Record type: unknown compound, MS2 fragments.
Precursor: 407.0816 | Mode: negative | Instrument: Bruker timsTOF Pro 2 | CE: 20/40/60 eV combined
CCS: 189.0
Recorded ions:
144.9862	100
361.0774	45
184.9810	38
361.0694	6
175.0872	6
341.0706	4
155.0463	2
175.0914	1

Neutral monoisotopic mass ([M+HCOO]-): 407.0816 - 44.9982 = 362.0834 Da
Taking C18H16ClFN2O3 from the 130 candidates at 10 ppm (+0.1 ppm error, RDBE 11).
Here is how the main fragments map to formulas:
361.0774 C18H15ClFN2O3-, loss of formic acid from the adduct (CH2O2)
184.9810 C8H3ClFO2-, loss of C11H14N2O3
175.0872 C10H11N2O-, loss of C9H6ClFO4
144.9862 C6H3ClFO-, loss of C13H14N2O4
It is 1-[2-(2-chloro-4-fluorophenoxy)acetyl]-1,2,3,4-tetrahydroquinoline-5-carboxamide, C18H16ClFN2O3; SMILES string NC(=O)c1cccc2c1CCCN2C(=O)COc1ccc(F)cc1Cl.
